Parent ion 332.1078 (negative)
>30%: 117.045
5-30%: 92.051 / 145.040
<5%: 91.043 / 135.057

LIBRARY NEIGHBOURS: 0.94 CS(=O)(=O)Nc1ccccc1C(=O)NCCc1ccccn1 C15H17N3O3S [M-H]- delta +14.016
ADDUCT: [M-H]-
FORMULA: C16H19N3O3S
SMILES: CCS(=O)(=O)Nc1ccccc1C(=O)NCCc1ccccn1
NAME: 2-ethanesulfonamido-N-[2-(pyridin-2-yl)ethyl]benzamide
INSTRUMENT: Bruker timsTOF Pro 2
COLLISION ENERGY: 60 eV
CCS: 174.2
